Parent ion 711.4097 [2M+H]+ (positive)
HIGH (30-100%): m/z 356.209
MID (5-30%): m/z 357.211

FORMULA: C19H25N5O2
FRAGMENTS: 356.209 C19H26N5O2+
INSTRUMENT: Bruker timsTOF Pro 2
COLLISION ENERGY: 20 eV
CCS: 258.6
